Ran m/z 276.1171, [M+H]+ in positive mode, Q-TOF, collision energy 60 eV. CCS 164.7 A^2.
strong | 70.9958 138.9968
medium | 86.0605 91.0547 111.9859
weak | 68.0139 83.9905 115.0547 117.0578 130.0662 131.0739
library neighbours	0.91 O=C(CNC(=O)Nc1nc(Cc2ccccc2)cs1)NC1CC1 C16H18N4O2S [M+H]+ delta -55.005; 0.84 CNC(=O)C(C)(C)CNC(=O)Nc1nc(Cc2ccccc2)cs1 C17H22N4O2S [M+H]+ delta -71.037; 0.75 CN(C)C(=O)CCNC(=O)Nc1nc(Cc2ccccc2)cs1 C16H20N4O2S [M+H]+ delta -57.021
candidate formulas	C14H17N3OS (+2.1 ppm), C11H15F2N3O3 (+6.1 ppm), C6H13F4N7O (-7.1 ppm), C16H18ClNO (+7.7 ppm), C8H17ClF3N5 (-9.6 ppm); 25 CHNOPSFCl formulas within 10 ppm
formula	C14H17N3OS
groups	urea, benzene ring, thiazole
name	1-(4-benzyl-1,3-thiazol-2-yl)-3-ethyl-3-methylurea
smiles	CCN(C)C(=O)Nc1nc(Cc2ccccc2)cs1
